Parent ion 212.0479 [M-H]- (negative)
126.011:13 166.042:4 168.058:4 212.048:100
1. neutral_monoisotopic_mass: 213.0557
2. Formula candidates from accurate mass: C5H13Cl2N5 (+1.8 ppm), C10H12ClNO2 (-2.3 ppm), C5H9F2N3O4 (-4.4 ppm); 6 CHNOPSFCl formulas within 5 ppm
3. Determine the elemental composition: C10H12ClNO2
4. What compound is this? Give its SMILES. CC(C)(Nc1ccc(Cl)cc1)C(=O)O
5. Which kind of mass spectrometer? Orbitrap ID-X
6. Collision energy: stepped or merged NCE 20/30/60
